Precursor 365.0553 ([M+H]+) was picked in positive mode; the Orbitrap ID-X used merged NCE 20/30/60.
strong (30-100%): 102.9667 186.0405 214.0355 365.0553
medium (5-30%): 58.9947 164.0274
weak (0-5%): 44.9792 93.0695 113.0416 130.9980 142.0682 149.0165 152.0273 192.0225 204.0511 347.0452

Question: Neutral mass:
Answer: 364.0486
Question: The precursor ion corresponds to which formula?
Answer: C15H17N4OS3+
Question: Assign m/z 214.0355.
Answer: C9H12NOS2+
Question: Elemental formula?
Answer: C15H16N4OS3
Question: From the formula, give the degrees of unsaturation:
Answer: 10
Question: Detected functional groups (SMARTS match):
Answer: amide; thioether; benzene ring; thiazole
Question: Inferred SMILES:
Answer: CC(C)(C)c1csc(SCC(=O)Nc2cccc3nsnc23)n1
